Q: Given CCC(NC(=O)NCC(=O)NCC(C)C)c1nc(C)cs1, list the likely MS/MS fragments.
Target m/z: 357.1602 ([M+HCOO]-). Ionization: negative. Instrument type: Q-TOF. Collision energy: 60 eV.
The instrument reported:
72.083: 0.09 C4H10N-
73.040: 0.23 C2H5N2O-
129.102: 1.00 C6H13N2O-
155.084: 0.08 C7H11N2O2-
225.155: 0.09
CCS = 189.3
